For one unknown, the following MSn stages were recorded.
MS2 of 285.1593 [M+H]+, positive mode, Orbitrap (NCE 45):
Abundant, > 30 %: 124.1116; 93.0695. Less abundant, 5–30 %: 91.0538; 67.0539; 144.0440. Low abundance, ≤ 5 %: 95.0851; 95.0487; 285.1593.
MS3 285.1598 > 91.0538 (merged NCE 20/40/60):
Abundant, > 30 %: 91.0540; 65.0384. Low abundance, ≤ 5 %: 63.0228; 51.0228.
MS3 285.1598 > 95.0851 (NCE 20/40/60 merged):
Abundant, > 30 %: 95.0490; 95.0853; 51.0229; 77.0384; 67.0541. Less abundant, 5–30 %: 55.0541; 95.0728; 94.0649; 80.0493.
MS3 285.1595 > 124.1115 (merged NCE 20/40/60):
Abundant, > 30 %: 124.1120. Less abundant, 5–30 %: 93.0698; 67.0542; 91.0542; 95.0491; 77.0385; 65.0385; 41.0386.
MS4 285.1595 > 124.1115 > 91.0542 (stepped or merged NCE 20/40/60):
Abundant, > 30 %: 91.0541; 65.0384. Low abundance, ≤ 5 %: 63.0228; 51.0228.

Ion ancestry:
C17H21N2O2+ -(C10H14N2O2)-> C7H7+
C17H21N2O2+ -(C10H10N2O2)-> C7H11+
C17H21N2O2+ -(C9H7NO2)-> C8H14N+ -(CH7N)-> C7H7+
Q: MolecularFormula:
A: C17H20N2O2
Q: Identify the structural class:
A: Organoheterocyclic compounds > Indoles and derivatives > Indolecarboxylic acids and derivatives
Q: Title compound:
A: tropisetron
Q: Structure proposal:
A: CN1C2CCC1CC(OC(=O)c1c[nH]c3ccccc13)C2
